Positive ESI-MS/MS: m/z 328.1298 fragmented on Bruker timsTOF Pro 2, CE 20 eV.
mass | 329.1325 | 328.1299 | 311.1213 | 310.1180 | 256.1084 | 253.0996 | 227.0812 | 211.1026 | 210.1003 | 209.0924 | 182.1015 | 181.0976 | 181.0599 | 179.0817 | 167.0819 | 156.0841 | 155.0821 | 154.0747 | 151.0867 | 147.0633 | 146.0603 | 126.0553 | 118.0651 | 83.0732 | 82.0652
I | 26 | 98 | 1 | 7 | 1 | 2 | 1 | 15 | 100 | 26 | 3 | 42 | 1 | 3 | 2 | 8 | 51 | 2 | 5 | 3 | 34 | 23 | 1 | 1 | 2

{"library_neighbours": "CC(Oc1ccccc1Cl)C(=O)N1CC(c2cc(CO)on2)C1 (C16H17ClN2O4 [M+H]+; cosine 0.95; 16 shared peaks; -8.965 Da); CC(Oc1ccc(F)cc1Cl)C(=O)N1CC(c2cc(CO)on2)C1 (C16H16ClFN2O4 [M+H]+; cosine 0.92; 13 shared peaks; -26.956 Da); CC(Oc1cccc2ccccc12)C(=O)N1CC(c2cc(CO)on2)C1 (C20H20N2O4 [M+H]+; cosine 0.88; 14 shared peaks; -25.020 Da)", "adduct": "[M+H]+", "formula": "C17H17N3O4", "smiles": "CC(Oc1ccc(C#N)cc1)C(=O)N1CC(c2cc(CO)on2)C1"}
